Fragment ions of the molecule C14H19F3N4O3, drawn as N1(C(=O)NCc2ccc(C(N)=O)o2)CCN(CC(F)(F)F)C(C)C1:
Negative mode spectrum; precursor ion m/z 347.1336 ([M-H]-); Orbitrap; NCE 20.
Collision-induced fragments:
<MZ>41.998 165.030 327.128 347.134</MZ>
<abundance>55 46 35 100</abundance>
